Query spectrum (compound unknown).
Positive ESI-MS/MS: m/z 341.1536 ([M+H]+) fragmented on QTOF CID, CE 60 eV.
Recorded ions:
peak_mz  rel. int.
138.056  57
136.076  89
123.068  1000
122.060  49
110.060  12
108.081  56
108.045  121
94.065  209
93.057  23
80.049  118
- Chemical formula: C16H24N2O4S
- Putative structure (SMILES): c1(CS(=O)(=O)CC(=O)NCC2CCCCC2)ccn(C)c(=O)c1
